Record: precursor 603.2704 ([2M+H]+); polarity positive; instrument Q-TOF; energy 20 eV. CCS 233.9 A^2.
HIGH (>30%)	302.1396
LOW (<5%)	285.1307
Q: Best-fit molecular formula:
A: C17H19NO4
Q: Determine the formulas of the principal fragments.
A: 302.1396 C17H20NO4+
